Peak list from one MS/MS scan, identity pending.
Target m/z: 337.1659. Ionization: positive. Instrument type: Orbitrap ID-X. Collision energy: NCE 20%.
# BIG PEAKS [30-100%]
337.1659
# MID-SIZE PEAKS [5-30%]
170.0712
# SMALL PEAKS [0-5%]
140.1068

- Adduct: [M+H]+
- Monoisotopic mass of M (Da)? 336.1586
- Parent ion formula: C19H21N4O2+
- Fragmentation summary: 170.0712 C10H8N3+
- Give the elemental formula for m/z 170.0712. C10H8N3+
- If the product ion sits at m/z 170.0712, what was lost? C9H13NO2
- Provide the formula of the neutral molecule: C19H20N4O2
- What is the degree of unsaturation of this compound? 12
- Functional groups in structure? lactam, benzene ring, pyridine
- Give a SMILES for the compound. CC(C)CN1CC(c2nc(-c3nccc4ccccc34)no2)CC1=O
